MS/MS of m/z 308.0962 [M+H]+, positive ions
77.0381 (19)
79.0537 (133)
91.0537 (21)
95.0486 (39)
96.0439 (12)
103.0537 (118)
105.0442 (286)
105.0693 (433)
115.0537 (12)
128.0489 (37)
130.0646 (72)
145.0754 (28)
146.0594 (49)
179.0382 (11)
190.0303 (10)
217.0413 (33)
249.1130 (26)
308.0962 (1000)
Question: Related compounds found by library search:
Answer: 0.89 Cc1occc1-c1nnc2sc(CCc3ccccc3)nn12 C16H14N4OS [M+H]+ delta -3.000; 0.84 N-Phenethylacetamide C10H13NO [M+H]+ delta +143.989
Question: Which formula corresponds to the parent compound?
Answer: C16H13N5S
Question: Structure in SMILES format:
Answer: c1ccnc(-c2nnc3sc(CCc4ccccc4)nn23)c1
Question: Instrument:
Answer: Orbitrap ID-X
Question: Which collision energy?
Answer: NCE 20/45/60 merged
